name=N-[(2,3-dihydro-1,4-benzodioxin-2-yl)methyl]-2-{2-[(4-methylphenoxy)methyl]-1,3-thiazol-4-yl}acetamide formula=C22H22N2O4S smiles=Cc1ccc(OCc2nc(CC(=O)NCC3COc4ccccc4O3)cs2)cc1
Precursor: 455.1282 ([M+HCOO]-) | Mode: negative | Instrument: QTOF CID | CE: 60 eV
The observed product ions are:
Peak m/z,rel_int
107.0508,1.00
109.0293,0.67
108.0208,0.18
184.0782,0.06
164.0712,0.06
257.9958,0.04
124.9943,0.03
191.0198,0.03
107.0133,0.02
181.0431,0.02
Ion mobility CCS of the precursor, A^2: 208.7
